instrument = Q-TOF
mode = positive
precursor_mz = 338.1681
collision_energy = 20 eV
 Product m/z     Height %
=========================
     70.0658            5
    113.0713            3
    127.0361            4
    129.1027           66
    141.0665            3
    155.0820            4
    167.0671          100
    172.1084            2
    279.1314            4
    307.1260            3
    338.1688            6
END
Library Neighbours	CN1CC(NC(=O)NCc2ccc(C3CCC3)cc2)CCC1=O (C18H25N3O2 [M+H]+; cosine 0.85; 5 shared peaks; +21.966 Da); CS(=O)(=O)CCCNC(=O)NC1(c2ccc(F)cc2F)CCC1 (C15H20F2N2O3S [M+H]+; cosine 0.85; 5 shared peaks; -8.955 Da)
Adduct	[M+H]+
Neutral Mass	337.1602
Formula	C17H21F2N3O2
Fragments	279.1314 C15H17F2N2O+, 167.0671 C10H9F2+, 155.0820 C7H11N2O2+, 129.1027 C6H13N2O+, 70.0658 C4H8N+
Rdbe	8
Smiles	CNC(=O)C1CCCN1C(=O)NC(c1cc(F)ccc1F)C1CC1
